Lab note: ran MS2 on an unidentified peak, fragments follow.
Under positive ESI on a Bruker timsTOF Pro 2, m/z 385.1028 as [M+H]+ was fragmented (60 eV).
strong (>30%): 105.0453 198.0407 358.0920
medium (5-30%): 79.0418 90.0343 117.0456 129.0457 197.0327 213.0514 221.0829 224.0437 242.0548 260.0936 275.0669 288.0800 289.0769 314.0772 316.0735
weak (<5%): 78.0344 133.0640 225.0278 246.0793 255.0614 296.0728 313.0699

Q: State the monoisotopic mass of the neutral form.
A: 384.0946
Q: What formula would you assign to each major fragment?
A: 242.0548 C10H7F3N3O+, 225.0278 C10H4F3N2O+, 224.0437 C10H5F3N3+
Q: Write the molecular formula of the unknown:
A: C18H11F3N6O
Q: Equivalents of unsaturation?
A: 15
Q: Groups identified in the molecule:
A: benzene ring, pyridine, pyrimidine, trifluoromethyl
Q: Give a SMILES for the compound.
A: FC(F)(F)c1cc(Oc2ccc(-n3cncn3)cc2)nc(-c2cccnc2)n1
